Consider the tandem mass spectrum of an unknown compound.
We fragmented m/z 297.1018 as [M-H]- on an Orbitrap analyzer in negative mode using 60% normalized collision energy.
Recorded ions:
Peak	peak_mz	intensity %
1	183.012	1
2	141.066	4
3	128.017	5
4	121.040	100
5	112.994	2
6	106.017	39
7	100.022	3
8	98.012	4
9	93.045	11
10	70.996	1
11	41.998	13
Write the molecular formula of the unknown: C12H18N4O3S. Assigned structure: CNC(=O)c1ccsc1NC(=O)NC(C(N)=O)C(C)C.
